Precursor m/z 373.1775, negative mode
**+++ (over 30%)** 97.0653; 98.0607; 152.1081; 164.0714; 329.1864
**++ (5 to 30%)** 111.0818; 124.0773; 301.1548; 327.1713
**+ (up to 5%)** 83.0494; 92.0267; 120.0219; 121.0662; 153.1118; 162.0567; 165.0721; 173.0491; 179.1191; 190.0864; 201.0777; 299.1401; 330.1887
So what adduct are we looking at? [M-H]-
Possible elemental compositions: C20H26N2O5 (+1.6 ppm), C23H31ClS (+3.4 ppm), C18H25F3N2O3 (+8.1 ppm); 75 CHNOPSFCl formulas within 10 ppm
Which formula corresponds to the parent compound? C20H26N2O5
Precursor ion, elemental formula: C20H25N2O5-
Known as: 1-{[1-(4-ethoxybenzoyl)piperidin-4-yl]carbamoyl}cyclobutane-1-carboxylic acid
In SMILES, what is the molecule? CCOc1ccc(C(=O)N2CCC(NC(=O)C3(C(=O)O)CCC3)CC2)cc1
Which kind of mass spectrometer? Bruker timsTOF Pro 2
Energy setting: 40 eV
Collision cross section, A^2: 206.2
